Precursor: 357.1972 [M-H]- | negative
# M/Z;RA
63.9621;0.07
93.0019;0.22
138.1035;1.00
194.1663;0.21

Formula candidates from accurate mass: C16H30N4O3S (+1.7 ppm), C14H32FN2O5P (+3.3 ppm), C10H31N8O2PS (+4.6 ppm), C20H32ClFO2 (-8.4 ppm); 40 CHNOPSFCl formulas within 10 ppm. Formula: C16H30N4O3S. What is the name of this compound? 1-(1,3-di-tert-butyl-1H-pyrazol-5-yl)-3-[2-(ethanesulfonyl)ethyl]urea. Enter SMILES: CCS(=O)(=O)CCNC(=O)Nc1cc(C(C)(C)C)nn1C(C)(C)C. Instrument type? Bruker timsTOF Pro 2. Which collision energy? 40 eV. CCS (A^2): 192.3.
